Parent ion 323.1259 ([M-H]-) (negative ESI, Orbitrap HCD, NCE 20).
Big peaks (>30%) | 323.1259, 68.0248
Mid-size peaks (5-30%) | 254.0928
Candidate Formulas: C16H16N6O2 (-0.9 ppm), C8H18ClFN10O (-1.8 ppm), C13H25O7P (-1.9 ppm), C14H26FO3PS (+2.3 ppm); 24 CHNOPSFCl formulas within 5 ppm
Formula: C16H16N6O2
Fragments: 254.0928 C14H12N3O2-; 68.0248 C2H2N3-
Smiles: COc1ccccc1-c1cc(C(=O)N2CC(n3nccn3)C2)[nH]n1
